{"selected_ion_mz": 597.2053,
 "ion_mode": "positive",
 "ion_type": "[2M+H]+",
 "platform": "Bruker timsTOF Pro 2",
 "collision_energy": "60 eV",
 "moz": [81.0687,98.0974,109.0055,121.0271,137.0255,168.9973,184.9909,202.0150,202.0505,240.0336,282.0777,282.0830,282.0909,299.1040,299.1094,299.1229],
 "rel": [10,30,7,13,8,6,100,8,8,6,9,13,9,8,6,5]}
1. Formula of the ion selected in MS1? C26H37N4O8S2+
2. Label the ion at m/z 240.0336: C10H10NO4S+
3. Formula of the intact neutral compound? C13H18N2O4S
4. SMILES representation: NC1CCCCC1NS(=O)(=O)c1ccc2c(c1)OCO2
